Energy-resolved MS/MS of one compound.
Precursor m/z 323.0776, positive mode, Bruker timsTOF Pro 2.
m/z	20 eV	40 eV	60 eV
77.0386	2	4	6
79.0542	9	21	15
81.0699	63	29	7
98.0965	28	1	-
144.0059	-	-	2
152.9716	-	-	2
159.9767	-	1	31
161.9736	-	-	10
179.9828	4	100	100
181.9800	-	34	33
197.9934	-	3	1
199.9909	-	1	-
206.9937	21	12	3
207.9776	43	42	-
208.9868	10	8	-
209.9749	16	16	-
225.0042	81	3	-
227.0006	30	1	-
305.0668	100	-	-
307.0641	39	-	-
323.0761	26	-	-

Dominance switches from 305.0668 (C13H13ClF3N2O+) to 179.9828 (C6H2ClF3N+) across the collision energy range.
Which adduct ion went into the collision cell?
[M+H]+
What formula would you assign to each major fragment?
305.0668 C13H13ClF3N2O+; 225.0042 C7H5ClF3N2O+; 207.9776 C7H2ClF3NO+; 206.9937 C7H3ClF3N2+; 179.9828 C6H2ClF3N+; 98.0965 C6H12N+; 81.0699 C6H9+; 79.0542 C6H7+
MolecularFormula:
C13H14ClF3N2O2
What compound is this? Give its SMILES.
O=C(NC(CO)C1CCC1)c1ncc(C(F)(F)F)cc1Cl
Identity:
3-chloro-N-(1-cyclobutyl-2-hydroxyethyl)-5-(trifluoromethyl)pyridine-2-carboxamide
